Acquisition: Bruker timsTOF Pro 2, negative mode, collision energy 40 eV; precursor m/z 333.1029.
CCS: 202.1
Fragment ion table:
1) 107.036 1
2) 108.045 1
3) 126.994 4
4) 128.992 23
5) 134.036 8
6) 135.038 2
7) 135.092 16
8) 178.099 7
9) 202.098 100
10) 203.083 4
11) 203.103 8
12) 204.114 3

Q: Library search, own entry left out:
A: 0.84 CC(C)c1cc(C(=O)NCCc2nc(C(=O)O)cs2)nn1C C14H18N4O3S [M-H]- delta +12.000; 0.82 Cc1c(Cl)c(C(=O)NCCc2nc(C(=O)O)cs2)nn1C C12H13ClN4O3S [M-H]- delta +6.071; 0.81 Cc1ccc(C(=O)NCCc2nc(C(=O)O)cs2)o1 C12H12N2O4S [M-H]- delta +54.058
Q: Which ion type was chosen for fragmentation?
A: [M-H]-
Q: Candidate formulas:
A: C15H18N4O3S (+0.6 ppm), C9H24Cl2N6OS (-2.3 ppm), C17H19ClF4 (-2.9 ppm), C13H15FN8S (-6.8 ppm); 76 CHNOPSFCl formulas within 10 ppm
Q: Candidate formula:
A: C15H18N4O3S
Q: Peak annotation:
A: 204.114 C11H14N3O-, 178.099 C9H12N3O-, 135.092 C8H11N2-, 134.036 C6H4N3O-
Q: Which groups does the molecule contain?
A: carboxylic acid, amide, pyrazole, thiazole
Q: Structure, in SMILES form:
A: O=C(O)c1csc(CCNC(=O)c2ccn(C3CCCC3)n2)n1
